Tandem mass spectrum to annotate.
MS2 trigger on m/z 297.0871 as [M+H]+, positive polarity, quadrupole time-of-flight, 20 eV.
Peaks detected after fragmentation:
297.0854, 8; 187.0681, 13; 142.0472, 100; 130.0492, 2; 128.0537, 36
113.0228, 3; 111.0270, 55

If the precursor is [M+H]+, then M = 297.0871 - 1.0073 = 296.0798 Da.
48 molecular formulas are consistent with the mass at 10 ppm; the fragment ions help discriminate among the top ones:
C14H14F2N2OS +1.1 ppm, 100%
C9H12N8O2S -1.9 ppm, 100%
C8H16N4O6S +2.6 ppm, 100%
C11H12F4N2O3 +4.8 ppm, 100%
Product-ion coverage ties C14H14F2N2OS with C9H12N8O2S; formula assigned as C14H14F2N2OS (+1.1 ppm, RDBE 8).
Taking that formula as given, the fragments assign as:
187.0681 C8H9F2N2O+, loss of C6H6S
142.0472 C7H6F2N+, loss of C7H9NOS
Substructures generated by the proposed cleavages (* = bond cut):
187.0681 *NC(=O)CNc1cc(F)ccc1F
142.0472 *CNc1cc(F)ccc1F
The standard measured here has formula C14H14F2N2OS and structure O=C(CNc1cc(F)ccc1F)NCCc1cccs1.
